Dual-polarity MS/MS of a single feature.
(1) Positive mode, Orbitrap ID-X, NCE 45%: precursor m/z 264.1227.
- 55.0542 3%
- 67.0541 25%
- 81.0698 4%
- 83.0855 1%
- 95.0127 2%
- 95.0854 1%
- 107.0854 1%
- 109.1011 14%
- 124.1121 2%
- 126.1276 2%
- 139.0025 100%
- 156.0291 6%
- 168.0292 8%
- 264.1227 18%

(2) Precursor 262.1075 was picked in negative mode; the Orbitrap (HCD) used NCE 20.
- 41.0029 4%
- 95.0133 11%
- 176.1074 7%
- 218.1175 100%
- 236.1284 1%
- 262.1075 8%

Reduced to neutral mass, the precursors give 263.1154 from 264.1227 as [M+H]+, 263.1148 from 262.1075 as [M-H]-.
Predicted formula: C14H17NO4. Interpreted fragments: from the [M-H]- precursor, 218.1175 C13H16NO2-; 176.1074 C11H14NO-; 95.0133 C5H3O2-; 41.0029 C2HO-. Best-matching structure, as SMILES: O=C(O)c1ccc(C(=O)N2CC3CCCCC3C2)o1.
